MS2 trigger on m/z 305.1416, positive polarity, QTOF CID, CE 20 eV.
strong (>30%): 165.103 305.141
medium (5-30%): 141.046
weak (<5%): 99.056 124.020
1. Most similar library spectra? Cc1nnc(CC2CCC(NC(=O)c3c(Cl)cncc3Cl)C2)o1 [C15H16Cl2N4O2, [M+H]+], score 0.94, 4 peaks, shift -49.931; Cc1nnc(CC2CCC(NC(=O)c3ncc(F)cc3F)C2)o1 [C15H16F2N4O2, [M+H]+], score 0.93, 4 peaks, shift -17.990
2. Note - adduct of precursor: [M+H]+
3. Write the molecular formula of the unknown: C15H17FN4O2
4. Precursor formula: C15H18FN4O2+
5. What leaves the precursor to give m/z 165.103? C6H5FN2O
6. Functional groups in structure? amide, pyridine, aryl fluoride
7. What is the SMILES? Cc1nnc(CC2CCC(NC(=O)c3ncccc3F)C2)o1
